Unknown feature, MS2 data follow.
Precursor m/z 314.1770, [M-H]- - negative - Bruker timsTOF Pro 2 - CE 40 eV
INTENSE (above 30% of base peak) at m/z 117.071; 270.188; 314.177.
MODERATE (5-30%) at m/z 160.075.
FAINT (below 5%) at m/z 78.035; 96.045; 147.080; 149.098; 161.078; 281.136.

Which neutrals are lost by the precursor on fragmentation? CO2 (carbon dioxide) to 270.188
Empirical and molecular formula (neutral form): C19H25NO3
Enter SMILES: CC(C)(C(=O)O)C1CCCN(C(=O)c2cccc(C3CC3)c2)C1
Library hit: 2-[1-(3-cyclopropylbenzoyl)piperidin-3-yl]-2-methylpropanoic acid
